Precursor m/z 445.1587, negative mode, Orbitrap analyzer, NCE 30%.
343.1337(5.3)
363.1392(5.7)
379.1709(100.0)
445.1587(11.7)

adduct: [M+Cl]-
candidate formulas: C22H28F2O5 (-2.9 ppm), C26H28F2S (+3.2 ppm), C18H24F2N6O3 (+3.7 ppm), C12H26N8O8 (+4.7 ppm), C23H27ClN4O (+4.8 ppm); 56 CHNOPSFCl formulas within 5 ppm
formula: C22H28F2O5
smiles: C1(=O)C=CC2(C)C(=C1)C(F)CC1C3CC(C)C(O)(C(=O)CO)C3(C)CC(O)C12F
